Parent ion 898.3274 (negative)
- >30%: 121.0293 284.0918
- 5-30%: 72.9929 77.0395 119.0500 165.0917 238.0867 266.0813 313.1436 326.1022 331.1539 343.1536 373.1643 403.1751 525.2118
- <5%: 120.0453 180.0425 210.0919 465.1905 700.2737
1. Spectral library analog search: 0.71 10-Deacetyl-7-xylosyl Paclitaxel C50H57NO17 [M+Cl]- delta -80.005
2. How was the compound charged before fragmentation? [M+HCOO]-
3. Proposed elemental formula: C47H51NO14
4. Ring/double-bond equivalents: 23
5. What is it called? 7-Epitaxol
6. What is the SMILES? c1ccc(C(NC(=O)c2ccccc2)C(O)C(=O)OC2CC3(O)C(OC(=O)c4ccccc4)C4C5(OC(C)=O)COC5CC(O)C4(C)C(=O)C(OC(C)=O)C(=C2C)C3(C)C)cc1
7. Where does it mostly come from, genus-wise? Taxus
8. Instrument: Orbitrap ID-X, MSn scans merged into one pseudo-MS2
9. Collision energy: merged NCE 15/20/40/60
